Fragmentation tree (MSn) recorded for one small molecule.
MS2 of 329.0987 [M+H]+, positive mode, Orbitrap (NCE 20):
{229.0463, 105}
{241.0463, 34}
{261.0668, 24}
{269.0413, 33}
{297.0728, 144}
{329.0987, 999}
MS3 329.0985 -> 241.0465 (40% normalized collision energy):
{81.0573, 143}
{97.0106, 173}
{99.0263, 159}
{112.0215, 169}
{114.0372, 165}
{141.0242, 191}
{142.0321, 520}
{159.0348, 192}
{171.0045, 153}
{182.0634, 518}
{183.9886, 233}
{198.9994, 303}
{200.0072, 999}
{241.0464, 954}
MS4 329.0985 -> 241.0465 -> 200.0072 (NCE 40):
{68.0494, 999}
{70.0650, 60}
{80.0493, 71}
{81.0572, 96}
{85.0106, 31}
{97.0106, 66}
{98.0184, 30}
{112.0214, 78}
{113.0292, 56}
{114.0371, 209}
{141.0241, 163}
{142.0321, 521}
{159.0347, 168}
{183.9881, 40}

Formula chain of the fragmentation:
C14H21N2O3S2+ -(C4H8O2)-> C10H13N2OS2+ -(C3H5)-> C7H8N2OS2+
{"formula": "C14H20N2O3S2", "smiles": "CCC(Sc1nc2c(c(=O)n1CC)SC(C)C2)C(=O)OC"}
